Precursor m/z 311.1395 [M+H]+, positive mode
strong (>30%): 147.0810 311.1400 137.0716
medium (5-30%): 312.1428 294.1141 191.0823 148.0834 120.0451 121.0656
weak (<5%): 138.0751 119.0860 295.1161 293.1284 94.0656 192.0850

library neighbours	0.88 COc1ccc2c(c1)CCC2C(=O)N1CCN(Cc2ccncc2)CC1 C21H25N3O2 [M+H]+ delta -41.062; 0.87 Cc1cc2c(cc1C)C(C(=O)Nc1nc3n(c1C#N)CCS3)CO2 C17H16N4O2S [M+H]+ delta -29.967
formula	C18H18N2O3
fragments	294.1141 C18H16NO3+; 147.0810 C10H11O+; 137.0716 C7H9N2O+
neutral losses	H3N (ammonia) to 294.1141
smiles	Cc1ccc2c(c1)CCC(C(=O)Nc1ccc(C(N)=O)cc1)O2
name	N-(4-carbamoylphenyl)-6-methyl-3,4-dihydro-2H-1-benzopyran-2-carboxamide
instrument	Bruker timsTOF Pro 2
collision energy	20 eV
ccs	185.8
